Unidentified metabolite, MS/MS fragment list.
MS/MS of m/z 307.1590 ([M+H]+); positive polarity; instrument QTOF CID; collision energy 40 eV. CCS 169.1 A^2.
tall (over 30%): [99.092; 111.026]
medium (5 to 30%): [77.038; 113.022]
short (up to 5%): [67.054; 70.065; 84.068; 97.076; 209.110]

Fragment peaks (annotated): 111.026 C6H7S+, 99.092 C5H11N2+, 70.065 C4H8N+. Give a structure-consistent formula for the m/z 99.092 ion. C5H11N2+. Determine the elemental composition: C15H22N4OS. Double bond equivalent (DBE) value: 7. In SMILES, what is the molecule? CCc1nnc(CN2CCN(C(C)c3ccsc3)CC2)o1. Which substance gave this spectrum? 1-[(5-ethyl-1,3,4-oxadiazol-2-yl)methyl]-4-[1-(thiophen-3-yl)ethyl]piperazine.
